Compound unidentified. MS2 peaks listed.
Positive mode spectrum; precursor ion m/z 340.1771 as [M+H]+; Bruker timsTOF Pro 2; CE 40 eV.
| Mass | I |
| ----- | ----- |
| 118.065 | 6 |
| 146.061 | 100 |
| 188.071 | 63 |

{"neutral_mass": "339.1695", "formula": "C18H21N5O2", "smiles": "CC(=O)N1CCc2cc(C(=O)N3CCCC(n4cncn4)C3)ccc21"}
